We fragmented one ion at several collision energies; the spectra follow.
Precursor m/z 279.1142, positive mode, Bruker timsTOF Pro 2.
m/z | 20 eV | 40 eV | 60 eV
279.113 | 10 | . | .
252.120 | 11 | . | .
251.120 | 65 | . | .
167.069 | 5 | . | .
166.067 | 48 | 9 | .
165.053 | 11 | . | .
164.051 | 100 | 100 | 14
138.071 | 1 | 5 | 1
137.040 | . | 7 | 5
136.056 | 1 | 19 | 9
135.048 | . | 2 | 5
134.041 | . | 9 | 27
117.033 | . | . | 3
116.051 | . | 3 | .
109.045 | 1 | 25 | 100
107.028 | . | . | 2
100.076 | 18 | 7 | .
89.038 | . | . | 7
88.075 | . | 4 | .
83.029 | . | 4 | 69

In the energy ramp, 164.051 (C9H7FNO+) starts as the base peak and 109.045 (C7H6F+) ends as it.
{"adduct": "[M+H-CH3OH]+", "formula": "C15H19FN2O4", "name": "methyl 3-fluoro-4-methyl-5-{[2-(morpholin-4-yl)-2-oxoethyl]amino}benzoate", "smiles": "COC(=O)c1cc(F)c(C)c(NCC(=O)N2CCOCC2)c1"}
